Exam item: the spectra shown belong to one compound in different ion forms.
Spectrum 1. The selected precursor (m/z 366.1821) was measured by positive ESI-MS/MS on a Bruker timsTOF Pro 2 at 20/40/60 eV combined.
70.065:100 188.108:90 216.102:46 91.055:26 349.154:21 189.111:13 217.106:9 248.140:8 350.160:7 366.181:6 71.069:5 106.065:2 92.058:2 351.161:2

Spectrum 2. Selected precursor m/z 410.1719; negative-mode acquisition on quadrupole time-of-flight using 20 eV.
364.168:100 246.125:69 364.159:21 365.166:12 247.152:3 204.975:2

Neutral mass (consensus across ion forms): 365.1748 from 366.1821 as [M+H]+, 365.1737 from 410.1719 as [M+HCOO]-
formula	C21H23N3O3
fragments	from the [M+H]+ precursor, 349.154 C21H21N2O3+, 216.102 C13H14NO2+, 188.108 C12H14NO+, 91.055 C7H7+, 70.065 C4H8N+
smiles	O=C(N)c1ccc(CNC(=O)C2CCCN2C(=O)Cc2ccccc2)cc1
